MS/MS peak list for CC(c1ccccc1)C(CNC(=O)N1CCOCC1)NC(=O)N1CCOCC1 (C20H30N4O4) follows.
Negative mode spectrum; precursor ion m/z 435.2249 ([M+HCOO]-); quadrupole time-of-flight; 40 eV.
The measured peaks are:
|m/z|intensidad|asignación|
|---|---|---|
|86.061|0.04|C4H8NO-|
|129.066|0.33|C5H9N2O2-|
|172.077|0.08|C11H10NO-|
|187.088|0.03|C11H11N2O-|
|196.073|1.00|C8H10N3O3-|
|259.147|0.10|C15H19N2O2-|
|283.142|0.02|C12H19N4O4-|
|302.151|0.11|C16H20N3O3-|
|389.220|0.11|C20H29N4O4-|
